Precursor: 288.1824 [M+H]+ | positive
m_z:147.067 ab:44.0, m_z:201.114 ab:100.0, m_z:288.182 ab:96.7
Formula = C15H21N5O
Fragments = 201.114 C11H13N4+; 147.067 C7H7N4+
Smiles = N#Cc1ccc(N2CCC(N3CCC(O)C3)CC2)nc1N
Instrument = Bruker timsTOF Pro 2
Collision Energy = 20 eV
Ccs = 167.5
